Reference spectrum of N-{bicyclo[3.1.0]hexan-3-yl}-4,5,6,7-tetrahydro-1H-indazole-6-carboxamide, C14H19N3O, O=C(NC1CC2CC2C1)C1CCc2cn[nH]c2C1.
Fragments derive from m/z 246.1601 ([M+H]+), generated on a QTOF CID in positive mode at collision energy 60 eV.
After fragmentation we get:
+++ (>30%) at m/z 121.077,79.055,77.040,94.066,81.071,81.046.
++ (5-30%) at m/z 80.050,105.046,106.053,81.058,104.051,93.057,119.061,93.045.
+ (<5%) at m/z 92.050,78.034,95.061.
